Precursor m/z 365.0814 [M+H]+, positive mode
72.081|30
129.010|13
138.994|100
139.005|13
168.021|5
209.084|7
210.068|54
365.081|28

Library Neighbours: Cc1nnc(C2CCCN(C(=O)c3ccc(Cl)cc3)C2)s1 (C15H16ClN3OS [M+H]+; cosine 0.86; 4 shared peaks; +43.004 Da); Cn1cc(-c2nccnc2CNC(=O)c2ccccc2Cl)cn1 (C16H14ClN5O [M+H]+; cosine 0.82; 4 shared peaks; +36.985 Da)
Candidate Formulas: C11H11F3N6O5 (-0.5 ppm), C10H22Cl2N4O4S (+0.7 ppm), C18H18Cl2N2O2 (-1.1 ppm), C12H19ClF2O8 (+1.3 ppm), C14H18F6S2 (-3.5 ppm); 71 CHNOPSFCl formulas within 5 ppm
Formula: C18H18Cl2N2O2
Precursor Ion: C18H19Cl2N2O2+
Fragments: 210.068 C11H13ClNO+, 138.994 C7H4ClO+, 72.081 C4H10N+
Rdbe: 10
Smiles: O=C(NCCCCNC(=O)c1cccc(Cl)c1)c1cccc(Cl)c1
Name: 3-chloro-N-[4-[(3-chlorobenzoyl)amino]butyl]benzamide
Instrument: Orbitrap ID-X
Collision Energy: stepped or merged NCE 20/30/60
